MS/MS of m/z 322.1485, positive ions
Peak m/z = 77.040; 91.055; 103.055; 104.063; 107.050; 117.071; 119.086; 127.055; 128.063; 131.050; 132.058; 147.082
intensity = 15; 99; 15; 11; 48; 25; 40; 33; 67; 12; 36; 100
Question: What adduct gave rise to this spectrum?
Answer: [M+H]+
Question: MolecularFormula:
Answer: C17H23NO3S
Question: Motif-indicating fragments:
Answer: 107.050 = hydroxybenzyl, 91.055 = benzyl/tropylium, 77.040 = phenyl
Question: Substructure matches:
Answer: sulfone; tertiary amine; benzene ring
Question: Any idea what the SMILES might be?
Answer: O=S1(=O)CCC(N(CCc2ccc3c(c2)CCO3)C2CC2)C1
Question: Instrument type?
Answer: Bruker timsTOF Pro 2
Question: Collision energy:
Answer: 60 eV
